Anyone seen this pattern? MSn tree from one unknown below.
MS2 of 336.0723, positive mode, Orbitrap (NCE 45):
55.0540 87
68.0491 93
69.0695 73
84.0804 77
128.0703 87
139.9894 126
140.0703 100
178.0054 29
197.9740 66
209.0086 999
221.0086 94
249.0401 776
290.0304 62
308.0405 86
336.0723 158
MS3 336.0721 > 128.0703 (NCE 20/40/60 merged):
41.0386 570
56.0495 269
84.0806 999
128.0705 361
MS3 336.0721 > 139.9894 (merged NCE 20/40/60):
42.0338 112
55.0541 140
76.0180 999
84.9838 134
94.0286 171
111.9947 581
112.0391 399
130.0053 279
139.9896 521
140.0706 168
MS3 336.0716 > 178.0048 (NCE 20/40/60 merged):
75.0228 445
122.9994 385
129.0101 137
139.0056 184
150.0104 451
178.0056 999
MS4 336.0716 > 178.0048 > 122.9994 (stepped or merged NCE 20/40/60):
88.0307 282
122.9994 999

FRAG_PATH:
C13H14ClF3N3O2+ -(C7H4ClF3N2)-> C6H10NO2+
adduct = [M+H]+
formula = C13H13ClF3N3O2
smiles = FC(F)(F)c1cnc(N2CCC(N3CCOC3=O)C2)c(Cl)c1
